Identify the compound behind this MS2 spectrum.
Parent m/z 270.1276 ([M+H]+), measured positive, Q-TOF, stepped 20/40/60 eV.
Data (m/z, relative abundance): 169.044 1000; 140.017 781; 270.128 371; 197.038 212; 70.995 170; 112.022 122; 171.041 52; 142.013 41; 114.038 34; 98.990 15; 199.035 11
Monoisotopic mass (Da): 269.1198. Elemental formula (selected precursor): C12H20N3O2S+. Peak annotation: 197.038 C8H9N2O2S+, 169.044 C7H9N2OS+, 140.017 C6H6NOS+, 114.038 C5H8NS+, 112.022 C5H6NS+. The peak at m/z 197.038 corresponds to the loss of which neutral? C4H11N. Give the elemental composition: C12H19N3O2S. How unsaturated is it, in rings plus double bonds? 5. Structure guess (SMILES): Cc1nc(C)c(C(=O)NCC(=O)NC(C)(C)C)s1.
